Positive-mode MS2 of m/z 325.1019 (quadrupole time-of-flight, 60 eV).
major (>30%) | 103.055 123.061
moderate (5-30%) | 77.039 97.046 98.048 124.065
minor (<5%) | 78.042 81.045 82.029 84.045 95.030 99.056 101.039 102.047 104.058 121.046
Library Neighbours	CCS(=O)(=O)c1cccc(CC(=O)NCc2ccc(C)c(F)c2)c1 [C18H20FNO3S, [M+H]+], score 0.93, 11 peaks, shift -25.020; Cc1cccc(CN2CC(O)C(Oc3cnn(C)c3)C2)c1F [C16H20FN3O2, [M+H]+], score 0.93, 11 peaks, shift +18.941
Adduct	[M+H]+
Formula	C15H17FN2O3S
Smiles	Cc1cc(NC(=O)C(C)S(=O)Cc2ccc(C)c(F)c2)on1
